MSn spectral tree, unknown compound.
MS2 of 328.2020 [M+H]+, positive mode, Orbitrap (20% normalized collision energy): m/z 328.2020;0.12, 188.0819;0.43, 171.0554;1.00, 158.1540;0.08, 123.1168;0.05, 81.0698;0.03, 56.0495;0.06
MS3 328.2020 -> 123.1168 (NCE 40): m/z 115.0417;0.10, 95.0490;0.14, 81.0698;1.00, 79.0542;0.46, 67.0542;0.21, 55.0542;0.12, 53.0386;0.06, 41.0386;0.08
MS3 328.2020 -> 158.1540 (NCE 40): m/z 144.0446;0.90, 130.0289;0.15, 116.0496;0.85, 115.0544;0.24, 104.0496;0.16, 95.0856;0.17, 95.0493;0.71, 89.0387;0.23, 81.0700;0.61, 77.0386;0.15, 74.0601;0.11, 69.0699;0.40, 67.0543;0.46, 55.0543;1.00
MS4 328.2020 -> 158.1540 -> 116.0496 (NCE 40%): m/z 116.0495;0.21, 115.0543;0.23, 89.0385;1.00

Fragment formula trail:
C19H26N3O2+ -(C10H11N3O2)-> C9H15+
C19H26N3O2+ -(C10H6N2O)-> C9H20NO+ -(CH14O)-> C8H6N+
1. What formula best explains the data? C19H25N3O2
2. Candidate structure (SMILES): CC(C)CC1CC(NC(=O)c2cn[nH]c2-c2ccccc2)CCO1
